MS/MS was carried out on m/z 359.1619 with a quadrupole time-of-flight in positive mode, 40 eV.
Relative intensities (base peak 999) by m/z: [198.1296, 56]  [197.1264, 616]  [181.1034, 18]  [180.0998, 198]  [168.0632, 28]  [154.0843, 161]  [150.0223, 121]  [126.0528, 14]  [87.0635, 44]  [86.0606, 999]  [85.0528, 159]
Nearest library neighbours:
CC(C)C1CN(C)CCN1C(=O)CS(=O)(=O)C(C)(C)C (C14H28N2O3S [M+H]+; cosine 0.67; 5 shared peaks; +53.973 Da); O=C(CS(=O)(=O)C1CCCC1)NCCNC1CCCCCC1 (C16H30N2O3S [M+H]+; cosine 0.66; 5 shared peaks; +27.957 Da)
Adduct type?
[M+H]+
Candidate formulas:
C14H23ClF4N4 (-0.3 ppm), C14H25F3N2O3S (+2.3 ppm), C12H19FN8O4 (+9.2 ppm), C9H24Cl2N10O (+9.7 ppm); 75 CHNOPSFCl formulas within 10 ppm
Neutral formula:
C14H25F3N2O3S
Which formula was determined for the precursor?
C14H26F3N2O3S+
Assign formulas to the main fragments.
197.1264 C8H16F3N2+; 180.0998 C8H13F3N+; 154.0843 C6H11F3N+; 86.0606 C4H8NO+; 85.0528 C4H7NO+
Putative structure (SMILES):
CC1(C)CN(CC(F)(F)F)CCN1C(=O)CS(=O)(=O)C(C)(C)C
Which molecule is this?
1-[2,2-dimethyl-4-(2,2,2-trifluoroethyl)piperazin-1-yl]-2-(2-methylpropane-2-sulfonyl)ethan-1-one
